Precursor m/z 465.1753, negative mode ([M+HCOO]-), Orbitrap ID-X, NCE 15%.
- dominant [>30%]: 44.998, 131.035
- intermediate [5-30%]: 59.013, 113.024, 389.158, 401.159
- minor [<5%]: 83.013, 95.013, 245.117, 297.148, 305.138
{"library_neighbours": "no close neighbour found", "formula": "C22H28O8", "precursor_ion": "C23H29O10-", "fragments": "131.035 C5H7O4-, 113.024 C5H5O3-, 44.998 CHO2-", "class": "Prenol lipids", "smiles": "C=C1C(=O)OC2C=C(C)C(OC(C)=O)CC=C(C)CC(OC(=O)C(=CCO)CO)C12", "reported_from": "Schkuhria pinnata, Eupatorium cannabinum and 9 more"}
